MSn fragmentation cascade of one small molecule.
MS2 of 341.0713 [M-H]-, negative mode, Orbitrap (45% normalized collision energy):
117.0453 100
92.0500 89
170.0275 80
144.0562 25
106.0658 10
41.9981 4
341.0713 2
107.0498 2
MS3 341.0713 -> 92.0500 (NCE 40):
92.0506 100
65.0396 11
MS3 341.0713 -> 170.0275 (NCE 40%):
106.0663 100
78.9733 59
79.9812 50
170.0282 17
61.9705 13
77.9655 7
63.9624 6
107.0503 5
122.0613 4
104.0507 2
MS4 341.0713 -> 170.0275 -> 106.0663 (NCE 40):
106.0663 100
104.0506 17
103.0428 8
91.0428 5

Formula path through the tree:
C16H13N4O3S- -(C9H5N3O)-> C7H8NO2S-
Formula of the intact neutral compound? C16H14N4O3S. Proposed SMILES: Cc1ccc(S(=O)(=O)NC(=O)c2cnn(-c3ccccc3)n2)cc1.
